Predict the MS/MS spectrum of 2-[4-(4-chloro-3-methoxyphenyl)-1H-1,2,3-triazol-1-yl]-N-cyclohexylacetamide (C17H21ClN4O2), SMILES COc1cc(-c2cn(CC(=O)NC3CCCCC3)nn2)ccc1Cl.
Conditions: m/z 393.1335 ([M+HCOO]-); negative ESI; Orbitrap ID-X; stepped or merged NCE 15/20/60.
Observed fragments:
'44.998': 39 / '164.999': 18 / '178.007': 7
'180.022': 16 / '194.038': 3 / '319.121': 88
'347.128': 100 [C17H20ClN4O2-]
